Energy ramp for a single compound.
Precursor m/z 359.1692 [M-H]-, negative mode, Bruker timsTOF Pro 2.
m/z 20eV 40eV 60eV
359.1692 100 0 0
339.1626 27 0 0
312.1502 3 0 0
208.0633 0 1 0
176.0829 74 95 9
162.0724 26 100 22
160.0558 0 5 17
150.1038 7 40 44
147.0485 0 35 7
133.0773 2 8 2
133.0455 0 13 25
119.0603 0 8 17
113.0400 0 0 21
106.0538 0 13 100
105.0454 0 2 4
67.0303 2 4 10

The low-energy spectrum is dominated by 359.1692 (C19H21F2N4O-), the high-energy spectrum by 106.0538 (C6H6N2-).
Q: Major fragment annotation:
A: 339.1626 C19H20FN4O-; 176.0829 C9H10N3O-; 162.0724 C10H9FN-; 160.0558 C10H7FN-; 150.1038 C8H12N3-; 133.0455 C9H6F-; 119.0603 C7H7N2-; 113.0400 C9H5-
Q: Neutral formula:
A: C19H22F2N4O
Q: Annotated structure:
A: O=C(NCC1(c2ccc(F)cc2F)CC1)N1CCCCC1c1cn[nH]c1
